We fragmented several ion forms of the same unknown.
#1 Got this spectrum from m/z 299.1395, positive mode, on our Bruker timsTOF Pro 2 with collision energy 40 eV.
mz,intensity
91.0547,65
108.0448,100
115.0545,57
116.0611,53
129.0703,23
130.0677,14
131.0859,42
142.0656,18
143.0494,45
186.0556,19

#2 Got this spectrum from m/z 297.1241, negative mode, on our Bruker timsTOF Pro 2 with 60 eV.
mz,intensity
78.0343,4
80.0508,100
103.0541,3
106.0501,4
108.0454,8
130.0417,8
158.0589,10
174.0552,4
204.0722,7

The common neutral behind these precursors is 298.1322 from 299.1395 as [M+H]+; 298.1314 from 297.1241 as [M-H]-.
formula: C17H18N2O3
fragments: from the [M-H]- precursor, 174.0552 C10H8NO2-; 158.0589 C10H8NO-; 130.0417 C9H6O-; 108.0454 C6H6NO-; 80.0508 C5H6N-
name: methyl 2-(4-methyl-1H-pyrrole-3-carbonyl)-1,2,3,4-tetrahydroisoquinoline-5-carboxylate
smiles: COC(=O)c1cccc2c1CCN(C(=O)c1c[nH]cc1C)C2
